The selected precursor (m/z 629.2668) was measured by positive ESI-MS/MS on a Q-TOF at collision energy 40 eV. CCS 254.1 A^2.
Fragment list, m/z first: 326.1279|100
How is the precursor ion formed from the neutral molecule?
[2M+Na]+
Mass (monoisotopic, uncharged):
303.1383
Determine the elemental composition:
C16H18FN3O2
Fragment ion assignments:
326.1279 C16H18FN3NaO2+
Determine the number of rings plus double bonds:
9
